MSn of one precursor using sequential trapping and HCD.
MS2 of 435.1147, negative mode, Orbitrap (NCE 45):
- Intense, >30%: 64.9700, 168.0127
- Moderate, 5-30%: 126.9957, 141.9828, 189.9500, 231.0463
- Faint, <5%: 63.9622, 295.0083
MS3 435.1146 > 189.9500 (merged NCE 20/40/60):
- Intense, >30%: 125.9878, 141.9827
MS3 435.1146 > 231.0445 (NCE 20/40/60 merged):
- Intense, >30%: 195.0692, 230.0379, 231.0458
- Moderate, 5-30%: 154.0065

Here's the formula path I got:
C21H24ClN2O4S- -(C15H21N2O)-> C6H3ClO3S-
Which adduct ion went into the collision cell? [M-H]-
Formula: C21H25ClN2O4S
Candidate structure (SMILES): O=C(COc1ccc(S(=O)(=O)NCc2ccccc2)cc1Cl)N1CCCCCC1
